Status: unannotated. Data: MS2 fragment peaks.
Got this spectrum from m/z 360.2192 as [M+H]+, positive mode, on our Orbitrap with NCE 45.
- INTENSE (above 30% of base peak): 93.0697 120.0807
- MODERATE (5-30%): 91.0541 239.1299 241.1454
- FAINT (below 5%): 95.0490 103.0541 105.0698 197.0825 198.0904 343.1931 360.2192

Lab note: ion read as [M+H]+, so M = 360.2192 - 1.0073 = 359.2119 Da.
There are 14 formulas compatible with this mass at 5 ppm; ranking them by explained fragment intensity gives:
C19H26FN5O -0.6 ppm, 100%
C22H25N5 +2.6 ppm, 99%
C18H30FNO5 +3.1 ppm, 98%
C19H34FNS2 +0.7 ppm, 95%
C14H29N7O2S +4.4 ppm, 81%
Tied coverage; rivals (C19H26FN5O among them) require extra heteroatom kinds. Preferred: C22H25N5, +2.6 ppm, RDBE 13.
Interpreting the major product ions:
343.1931 C22H23N4+, loss of ammonia (H3N)
241.1454 C14H17N4+, loss of C8H9N
239.1299 C14H15N4+, loss of C8H11N
120.0807 C8H10N+, loss of C14H16N4
93.0697 C7H9+, loss of C15H17N5
91.0541 C7H7+, loss of C15H19N5; benzyl/tropylium
Fragments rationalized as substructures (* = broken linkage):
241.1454 *n1c(CCCC)nc2c(N)nc3ccccc3c21
239.1299 *n1c(CCCC)nc2c(N)nc3ccccc3c21
120.0807 *Cc1ccc(CN)cc1
The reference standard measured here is TLR7/8 agonist 1, C22H25N5, CCCCc1nc2c(N)nc3ccccc3c2n1Cc1ccc(CN)cc1.
Based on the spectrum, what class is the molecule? Quinolines and derivatives / Imidazoquinolines
